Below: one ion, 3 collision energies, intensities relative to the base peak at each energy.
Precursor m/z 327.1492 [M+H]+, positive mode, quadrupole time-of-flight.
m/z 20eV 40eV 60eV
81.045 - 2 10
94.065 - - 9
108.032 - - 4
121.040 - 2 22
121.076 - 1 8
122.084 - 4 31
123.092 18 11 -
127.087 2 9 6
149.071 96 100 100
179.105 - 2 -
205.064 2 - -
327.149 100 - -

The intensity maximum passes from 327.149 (C14H23N4O3S+) at low energy to 149.071 (C8H9N2O+) at high energy.
{"fragments": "149.071 C8H9N2O+; 123.092 C7H11N2+; 122.084 C7H10N2+; 121.040 C6H5N2O+; 81.045 C4H5N2+", "formula": "C14H22N4O3S", "smiles": "C1CCCc2c(C(=O)NCC3CCCN3S(C)(=O)=O)cnn21", "name": "N-{[(2R)-1-methanesulfonylpyrrolidin-2-yl]methyl}-4H,5H,6H,7H-pyrazolo[1,5-a]pyridine-3-carboxamide"}
